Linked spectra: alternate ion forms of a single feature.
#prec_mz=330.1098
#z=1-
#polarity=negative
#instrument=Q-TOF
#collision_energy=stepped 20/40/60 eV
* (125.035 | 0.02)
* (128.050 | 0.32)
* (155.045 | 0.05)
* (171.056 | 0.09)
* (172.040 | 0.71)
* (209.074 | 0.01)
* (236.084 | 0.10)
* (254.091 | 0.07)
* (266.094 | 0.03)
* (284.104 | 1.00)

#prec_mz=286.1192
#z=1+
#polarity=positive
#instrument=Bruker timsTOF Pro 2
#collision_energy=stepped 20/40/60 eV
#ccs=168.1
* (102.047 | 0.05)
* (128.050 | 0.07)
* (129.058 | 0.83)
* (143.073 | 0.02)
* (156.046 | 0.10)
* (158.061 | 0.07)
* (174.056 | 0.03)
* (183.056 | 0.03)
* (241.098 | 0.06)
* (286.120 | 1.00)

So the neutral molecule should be 285.1116 from 330.1098 as [M+HCOO]-, 285.1119 from 286.1192 as [M+H]+.
Q: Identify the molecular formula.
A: C15H15N3O3
Q: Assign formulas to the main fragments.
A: from the [M+H]+ precursor, 241.098 C14H13N2O2+, 158.061 C10H8NO+, 156.046 C10H6NO+, 129.058 C9H7N+, 128.050 C9H6N+
Q: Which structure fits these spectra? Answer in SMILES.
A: NC(=O)C1COCCN1C(=O)c1ccc2ncccc2c1
